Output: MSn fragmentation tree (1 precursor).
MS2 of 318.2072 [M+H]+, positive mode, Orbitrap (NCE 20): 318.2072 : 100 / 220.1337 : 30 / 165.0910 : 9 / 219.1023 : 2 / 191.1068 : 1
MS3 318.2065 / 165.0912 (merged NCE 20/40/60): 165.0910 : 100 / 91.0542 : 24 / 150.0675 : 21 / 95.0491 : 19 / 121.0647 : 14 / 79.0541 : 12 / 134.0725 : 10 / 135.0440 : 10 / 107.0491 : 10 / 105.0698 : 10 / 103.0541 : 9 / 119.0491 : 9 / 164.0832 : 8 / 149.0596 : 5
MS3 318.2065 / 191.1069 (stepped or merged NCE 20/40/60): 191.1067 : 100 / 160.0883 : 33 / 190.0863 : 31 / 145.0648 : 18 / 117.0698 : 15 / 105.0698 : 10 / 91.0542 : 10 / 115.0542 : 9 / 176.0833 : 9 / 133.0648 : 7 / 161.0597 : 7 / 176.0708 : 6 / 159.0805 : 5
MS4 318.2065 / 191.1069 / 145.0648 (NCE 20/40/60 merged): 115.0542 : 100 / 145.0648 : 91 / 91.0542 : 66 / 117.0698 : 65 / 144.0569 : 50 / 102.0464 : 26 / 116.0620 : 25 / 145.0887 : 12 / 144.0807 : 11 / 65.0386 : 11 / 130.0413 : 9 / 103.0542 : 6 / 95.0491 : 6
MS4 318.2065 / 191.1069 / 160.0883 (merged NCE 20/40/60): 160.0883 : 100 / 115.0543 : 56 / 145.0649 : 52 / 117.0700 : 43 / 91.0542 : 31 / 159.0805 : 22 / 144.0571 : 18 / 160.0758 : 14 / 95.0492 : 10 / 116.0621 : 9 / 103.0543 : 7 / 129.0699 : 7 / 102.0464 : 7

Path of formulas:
C19H28NO3+, minus C9H15NO gives C10H13O2+
C19H28NO3+, minus C7H13NO gives C12H15O2+, minus C2H6O gives C10H9O+
C19H28NO3+, minus C7H13NO gives C12H15O2+, minus CH3O gives C11H12O+
Question: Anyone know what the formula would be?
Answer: C19H27NO3
Question: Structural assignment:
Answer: COc1cc2c(cc1OC)C1CC(=O)C(CC(C)C)CN1CC2
